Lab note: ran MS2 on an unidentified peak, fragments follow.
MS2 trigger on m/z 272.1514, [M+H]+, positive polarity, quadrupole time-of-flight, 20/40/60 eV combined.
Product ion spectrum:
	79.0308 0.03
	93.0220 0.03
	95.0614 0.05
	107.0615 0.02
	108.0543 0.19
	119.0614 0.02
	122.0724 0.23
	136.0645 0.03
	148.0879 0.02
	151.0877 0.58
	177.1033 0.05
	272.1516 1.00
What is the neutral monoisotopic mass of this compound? 271.1433. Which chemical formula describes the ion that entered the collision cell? C14H18N5O+. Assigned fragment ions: 177.1033 C10H13N2O+; 151.0877 C8H11N2O+; 122.0724 C6H8N3+; 108.0543 C5H6N3+; 95.0614 C5H7N2+; 79.0308 C4H3N2+. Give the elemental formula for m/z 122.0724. C6H8N3+. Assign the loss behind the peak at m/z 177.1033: C4H5N3. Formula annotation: C14H17N5O. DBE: 9. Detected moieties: methoxy; aniline nitrogen; pyridine; piperazine. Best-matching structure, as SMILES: COc1ccnc(N2CCN(c3cnccn3)CC2)c1.
